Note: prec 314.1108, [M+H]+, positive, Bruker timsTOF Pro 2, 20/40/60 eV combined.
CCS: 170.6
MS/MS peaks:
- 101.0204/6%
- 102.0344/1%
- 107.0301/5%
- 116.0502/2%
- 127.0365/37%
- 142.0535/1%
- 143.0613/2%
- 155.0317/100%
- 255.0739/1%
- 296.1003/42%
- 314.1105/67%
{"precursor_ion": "C17H14F2N3O+", "formula": "C17H13F2N3O", "rdbe": "12", "smiles": "Cc1cc(F)c(C(=O)Nc2ccccc2-c2ncc[nH]2)cc1F", "name": "2,5-difluoro-N-[2-(1H-imidazol-2-yl)phenyl]-4-methylbenzamide"}
